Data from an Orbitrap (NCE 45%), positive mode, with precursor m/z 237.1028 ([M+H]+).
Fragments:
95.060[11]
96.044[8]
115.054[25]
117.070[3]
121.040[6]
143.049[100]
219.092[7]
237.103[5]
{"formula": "C15H12N2O", "smiles": "O=C1N=C2C=CC=CN2C12Cc1ccccc1C2"}
